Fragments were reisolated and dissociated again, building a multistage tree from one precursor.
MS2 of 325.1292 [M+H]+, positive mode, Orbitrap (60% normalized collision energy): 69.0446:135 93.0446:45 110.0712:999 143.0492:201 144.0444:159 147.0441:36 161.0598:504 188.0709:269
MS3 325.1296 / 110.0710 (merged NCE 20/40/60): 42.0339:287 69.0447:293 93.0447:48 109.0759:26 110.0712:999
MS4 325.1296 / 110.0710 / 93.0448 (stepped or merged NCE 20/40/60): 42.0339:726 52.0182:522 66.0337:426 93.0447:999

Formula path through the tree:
C17H17N4O3+, minus C12H9NO3 gives C5H8N3+, minus H3N gives C5H5N2+
1. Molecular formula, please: C17H16N4O3
2. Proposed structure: Cc1ccc2c(c1)C(=O)N(C(C)C(=O)Nc1ccnc(C)n1)C2=O
